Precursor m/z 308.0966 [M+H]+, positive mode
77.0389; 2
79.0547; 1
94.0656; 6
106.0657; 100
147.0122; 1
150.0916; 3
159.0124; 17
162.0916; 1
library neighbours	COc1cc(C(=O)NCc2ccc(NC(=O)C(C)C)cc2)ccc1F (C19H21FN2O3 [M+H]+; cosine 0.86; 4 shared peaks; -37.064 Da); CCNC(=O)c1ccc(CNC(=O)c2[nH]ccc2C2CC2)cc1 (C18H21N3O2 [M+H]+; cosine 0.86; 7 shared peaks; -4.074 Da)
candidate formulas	C15H15ClFN3O (+1.8 ppm), C8H12ClF2N9 (+6.8 ppm), C10H21ClF2NO3P (-7.3 ppm), C10H18ClN5O2S (+7.7 ppm), C12H15F2NO6 (+8.4 ppm); 48 CHNOPSFCl formulas within 10 ppm
formula	C15H15ClFN3O
fragments	159.0124 C6H5ClFN2+; 150.0916 C9H12NO+; 106.0657 C7H8N+; 94.0656 C6H8N+
smiles	CCNC(=O)c1ccc(CNc2ncc(Cl)cc2F)cc1
instrument	Bruker timsTOF Pro 2
collision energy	40 eV
ccs	169.6
